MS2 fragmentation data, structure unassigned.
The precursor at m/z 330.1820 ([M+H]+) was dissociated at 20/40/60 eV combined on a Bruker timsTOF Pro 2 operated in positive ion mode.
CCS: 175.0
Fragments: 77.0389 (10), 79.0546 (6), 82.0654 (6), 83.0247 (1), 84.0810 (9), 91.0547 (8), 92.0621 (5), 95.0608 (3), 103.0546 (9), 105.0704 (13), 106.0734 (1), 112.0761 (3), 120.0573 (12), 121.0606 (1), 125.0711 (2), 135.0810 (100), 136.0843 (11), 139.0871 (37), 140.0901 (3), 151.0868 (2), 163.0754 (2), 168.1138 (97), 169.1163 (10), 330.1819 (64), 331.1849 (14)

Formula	C18H23N3O3
Name	2-(3-methoxy-4-methylphenyl)-1-[3-(3-methyl-1,2,4-oxadiazol-5-yl)piperidin-1-yl]ethan-1-one
Smiles	COc1cc(CC(=O)N2CCCC(c3nc(C)no3)C2)ccc1C
